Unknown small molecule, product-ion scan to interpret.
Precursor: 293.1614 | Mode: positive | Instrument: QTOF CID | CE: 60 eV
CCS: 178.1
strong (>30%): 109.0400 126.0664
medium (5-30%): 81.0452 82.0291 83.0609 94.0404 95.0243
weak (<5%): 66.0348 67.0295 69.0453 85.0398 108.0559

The [M+H]+ assignment implies a neutral mass of 293.1614 - 1.0073 = 292.1541 Da.
Accurate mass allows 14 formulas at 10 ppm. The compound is C14H20N4O3 (+2.0 ppm, 7 rings plus double bonds).
Fragment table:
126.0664 C5H8N3O+, loss of C9H13NO2
109.0400 C5H5N2O+, loss of C9H16N2O2
95.0243 C4H3N2O+, loss of C10H18N2O2
94.0404 C4H4N3+, loss of C10H17NO3
83.0609 C4H7N2+, loss of C10H14N2O3
82.0291 C4H4NO+, loss of C10H17N3O2
81.0452 C4H5N2+, loss of C10H16N2O3
Cleaved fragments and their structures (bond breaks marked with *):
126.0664 *Nc1ccnc(OC)n1
109.0400 *c1ccnc(OC)n1
95.0243 *Oc1nccc(*)n1
94.0404 *Nc1ccnc(*)n1
The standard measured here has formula C14H20N4O3 and structure COc1nccc(NC(=O)NC2CCOC(C3CC3)C2)n1.
Stereochemistry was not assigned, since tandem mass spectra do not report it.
